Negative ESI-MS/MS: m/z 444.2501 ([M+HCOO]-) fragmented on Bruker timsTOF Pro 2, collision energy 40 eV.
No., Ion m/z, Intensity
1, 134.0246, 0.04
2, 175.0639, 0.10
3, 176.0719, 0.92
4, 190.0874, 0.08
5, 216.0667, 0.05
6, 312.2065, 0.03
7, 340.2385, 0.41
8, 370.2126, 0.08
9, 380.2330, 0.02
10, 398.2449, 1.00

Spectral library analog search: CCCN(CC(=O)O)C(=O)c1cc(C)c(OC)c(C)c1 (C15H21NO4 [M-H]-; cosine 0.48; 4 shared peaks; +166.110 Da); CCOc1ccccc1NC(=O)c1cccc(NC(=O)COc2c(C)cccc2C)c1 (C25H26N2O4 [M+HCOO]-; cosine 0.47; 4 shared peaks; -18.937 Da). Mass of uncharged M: 399.2522. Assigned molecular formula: C23H33N3O3. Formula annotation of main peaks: 398.2449 C23H32N3O3-, 340.2385 C21H30N3O-, 190.0874 C11H12NO2-, 176.0719 C10H10NO2-, 175.0639 C10H9NO2-. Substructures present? amide; tertiary amine; benzene ring; piperidine. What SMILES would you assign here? C(=O)(Nc1cccc(OCC(=O)NC(C)C2CCCN(C3CCC3)C2)c1)C1CC1. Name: N-[3-({[1-(1-cyclobutylpiperidin-3-yl)ethyl]carbamoyl}methoxy)phenyl]cyclopropanecarboxamide.
